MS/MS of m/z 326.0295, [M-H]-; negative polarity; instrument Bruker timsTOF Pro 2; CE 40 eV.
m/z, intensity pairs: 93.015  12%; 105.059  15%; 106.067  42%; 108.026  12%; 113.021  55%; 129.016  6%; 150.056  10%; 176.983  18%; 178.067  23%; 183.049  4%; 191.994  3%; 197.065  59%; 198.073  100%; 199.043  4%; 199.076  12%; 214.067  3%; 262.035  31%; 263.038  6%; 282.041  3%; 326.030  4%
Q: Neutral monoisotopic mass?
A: 327.0377
Q: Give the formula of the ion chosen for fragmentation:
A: C14H10F2NO4S-
Q: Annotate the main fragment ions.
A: 282.041 C13H10F2NO2S-, 191.994 C6H4F2NO2S-, 176.983 C6H3F2O2S-, 150.056 C8H8NO2-, 113.021 C6H3F2-, 105.059 C7H7N-
Q: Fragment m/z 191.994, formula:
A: C6H4F2NO2S-
Q: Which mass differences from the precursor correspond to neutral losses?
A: CO2 (carbon dioxide) to 282.041
Q: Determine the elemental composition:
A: C14H11F2NO4S
Q: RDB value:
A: 9
Q: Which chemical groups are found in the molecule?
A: carboxylic acid, aniline nitrogen, sulfonamide, benzene ring, aryl fluoride
Q: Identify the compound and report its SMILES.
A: Cc1ccc(NS(=O)(=O)c2ccc(F)cc2F)cc1C(=O)O
